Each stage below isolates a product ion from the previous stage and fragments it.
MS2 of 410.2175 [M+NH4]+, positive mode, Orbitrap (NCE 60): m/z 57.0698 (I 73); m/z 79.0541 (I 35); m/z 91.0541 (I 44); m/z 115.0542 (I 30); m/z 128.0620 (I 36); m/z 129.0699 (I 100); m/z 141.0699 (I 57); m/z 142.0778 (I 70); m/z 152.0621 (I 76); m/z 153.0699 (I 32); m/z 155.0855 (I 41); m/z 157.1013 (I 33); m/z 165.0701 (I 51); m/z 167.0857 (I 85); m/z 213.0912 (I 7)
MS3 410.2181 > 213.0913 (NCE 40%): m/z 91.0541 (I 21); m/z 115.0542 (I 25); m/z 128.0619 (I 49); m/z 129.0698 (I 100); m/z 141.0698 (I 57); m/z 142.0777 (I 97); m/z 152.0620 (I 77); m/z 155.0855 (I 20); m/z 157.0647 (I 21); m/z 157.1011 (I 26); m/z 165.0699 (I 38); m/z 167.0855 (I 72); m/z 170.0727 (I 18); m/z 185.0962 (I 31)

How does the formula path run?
C21H32NO7+ -(C7H19NO5)-> C14H13O2+
Formula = C21H28O7
Np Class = Terpenoids / Sesquiterpenoids
Smiles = C=C1C(=O)OC2C=C(CO)CCC=C(C=O)C(OC)C(OC(=O)C(C)CC)C12
